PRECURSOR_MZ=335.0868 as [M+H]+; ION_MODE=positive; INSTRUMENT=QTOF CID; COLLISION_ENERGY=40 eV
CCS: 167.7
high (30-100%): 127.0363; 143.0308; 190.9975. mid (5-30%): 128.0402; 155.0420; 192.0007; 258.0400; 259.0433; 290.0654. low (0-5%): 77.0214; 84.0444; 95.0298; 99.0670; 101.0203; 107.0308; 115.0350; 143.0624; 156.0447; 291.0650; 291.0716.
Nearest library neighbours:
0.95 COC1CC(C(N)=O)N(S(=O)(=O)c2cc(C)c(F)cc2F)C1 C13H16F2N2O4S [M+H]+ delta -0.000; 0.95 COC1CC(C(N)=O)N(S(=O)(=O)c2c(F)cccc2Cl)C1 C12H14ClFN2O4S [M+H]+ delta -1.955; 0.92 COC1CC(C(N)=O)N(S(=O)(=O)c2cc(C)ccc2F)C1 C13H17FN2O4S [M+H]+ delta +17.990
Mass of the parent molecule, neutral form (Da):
334.0799
Which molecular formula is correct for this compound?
C13H16F2N2O4S
Precursor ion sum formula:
C13H17F2N2O4S+
Which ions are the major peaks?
290.0654 C12H14F2NO3S+, 258.0400 C11H10F2NO2S+, 190.9975 C7H5F2O2S+, 127.0363 C7H5F2+
Determine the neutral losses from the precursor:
CH3NO (formamide (or NH3 + CO)) to 290.0654
Which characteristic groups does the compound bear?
amide; methoxy; sulfonamide; benzene ring; pyrrolidine; aryl fluoride
Canonical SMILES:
COC1CC(C(N)=O)N(S(=O)(=O)c2cc(F)c(C)cc2F)C1
